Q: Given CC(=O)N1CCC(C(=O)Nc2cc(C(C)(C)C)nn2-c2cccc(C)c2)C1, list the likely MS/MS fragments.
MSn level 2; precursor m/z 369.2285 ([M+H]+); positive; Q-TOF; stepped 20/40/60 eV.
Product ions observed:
S [> 30 %]: m/z 369.231 230.166
M [5–30 %]: m/z 174.104 98.061
W [≤ 5 %]: m/z 256.145 242.166 147.093 132.071
Ion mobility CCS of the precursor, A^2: 193.2
